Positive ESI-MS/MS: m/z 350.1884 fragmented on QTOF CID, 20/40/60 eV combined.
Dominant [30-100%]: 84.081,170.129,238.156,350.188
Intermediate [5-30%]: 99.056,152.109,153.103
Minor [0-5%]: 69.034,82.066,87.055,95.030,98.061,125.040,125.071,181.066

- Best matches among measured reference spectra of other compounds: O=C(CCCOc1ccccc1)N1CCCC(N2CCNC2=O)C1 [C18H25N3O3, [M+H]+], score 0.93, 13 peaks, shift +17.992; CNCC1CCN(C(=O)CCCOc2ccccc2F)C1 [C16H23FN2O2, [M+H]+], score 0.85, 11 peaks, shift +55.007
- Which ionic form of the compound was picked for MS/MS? [M+H]+
- Which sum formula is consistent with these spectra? C18H24FN3O3
- Key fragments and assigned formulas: 238.156 C12H20N3O2+, 170.129 C8H16N3O+, 84.081 C5H10N+
- Suggested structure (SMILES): O=C(CCCOc1ccc(F)cc1)N1CCCC(N2CCNC2=O)C1
